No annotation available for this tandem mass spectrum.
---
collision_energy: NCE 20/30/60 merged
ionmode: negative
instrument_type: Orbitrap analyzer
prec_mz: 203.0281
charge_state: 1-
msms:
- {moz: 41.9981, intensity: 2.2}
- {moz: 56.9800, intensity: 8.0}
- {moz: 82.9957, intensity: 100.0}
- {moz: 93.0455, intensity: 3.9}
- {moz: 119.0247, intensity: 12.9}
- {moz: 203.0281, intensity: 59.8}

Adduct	[M-H]-
Neutral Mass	204.0357
Precursor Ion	C10H7N2OS-
Fragments	119.0247 C6H3N2O-; 93.0455 C5H5N2-; 82.9957 C4H3S-
Diagnostic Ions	41.9981 = cyanate
Formula	C10H8N2OS
Rdbe	8
Class	Thiophenes / Thiophene carboxylic acids and derivatives
Groups	amide, pyridine, thiophene
Smiles	O=C(Nc1cccnc1)c1cccs1
